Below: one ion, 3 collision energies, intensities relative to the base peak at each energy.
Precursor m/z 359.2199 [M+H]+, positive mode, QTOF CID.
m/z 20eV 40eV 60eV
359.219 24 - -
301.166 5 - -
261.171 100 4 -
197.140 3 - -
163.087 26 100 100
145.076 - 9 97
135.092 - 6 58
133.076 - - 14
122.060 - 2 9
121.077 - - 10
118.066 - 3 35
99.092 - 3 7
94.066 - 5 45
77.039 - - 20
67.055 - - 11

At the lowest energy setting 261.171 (C14H21N4O+) is the base peak; at the highest, 163.087 (C9H11N2O+) is.
FORMULA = C18H26N6O2
SMILES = CCc1nc(CN2CCN(C(=O)c3cnc(C)nc3C(C)C)CC2)no1
NAME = 5-{4-[(5-ethyl-1,2,4-oxadiazol-3-yl)methyl]piperazine-1-carbonyl}-2-methyl-4-(propan-2-yl)pyrimidine
